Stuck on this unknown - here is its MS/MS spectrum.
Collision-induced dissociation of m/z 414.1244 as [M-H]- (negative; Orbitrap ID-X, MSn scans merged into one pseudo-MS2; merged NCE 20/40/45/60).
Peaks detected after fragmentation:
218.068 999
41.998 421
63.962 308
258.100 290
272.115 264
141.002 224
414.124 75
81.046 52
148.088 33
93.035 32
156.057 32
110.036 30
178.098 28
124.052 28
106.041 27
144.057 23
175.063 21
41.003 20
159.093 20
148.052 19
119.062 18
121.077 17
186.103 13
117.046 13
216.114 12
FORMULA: C19H21N5O4S
SMILES: CCC(CS(=O)(=O)c1ccccc1)NC(=O)c1cnn(-c2ccc(=O)[nH]n2)c1C
